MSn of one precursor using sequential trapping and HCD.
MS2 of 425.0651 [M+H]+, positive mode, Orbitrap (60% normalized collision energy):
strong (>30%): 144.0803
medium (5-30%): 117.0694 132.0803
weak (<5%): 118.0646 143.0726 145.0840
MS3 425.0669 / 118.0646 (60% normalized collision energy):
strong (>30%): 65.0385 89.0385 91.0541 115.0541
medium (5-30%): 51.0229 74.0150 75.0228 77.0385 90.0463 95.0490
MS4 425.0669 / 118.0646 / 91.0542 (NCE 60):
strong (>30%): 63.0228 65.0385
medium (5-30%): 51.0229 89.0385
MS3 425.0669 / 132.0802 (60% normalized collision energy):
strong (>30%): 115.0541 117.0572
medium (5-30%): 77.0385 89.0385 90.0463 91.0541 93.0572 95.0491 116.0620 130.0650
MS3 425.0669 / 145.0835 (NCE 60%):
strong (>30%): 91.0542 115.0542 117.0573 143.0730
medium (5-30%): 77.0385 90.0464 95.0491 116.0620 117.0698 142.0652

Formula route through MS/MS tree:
C18H21N2O4S3+, minus C10H13NO4S3 gives C8H8N+, minus CHN gives C7H7+
C18H21N2O4S3+, minus C9H11NO4S3 gives C9H10N+
formula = C18H20N2O4S3
smiles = O=S1(=O)CC(NCCc2c[nH]c3ccccc23)C(S(=O)(=O)c2cccs2)C1
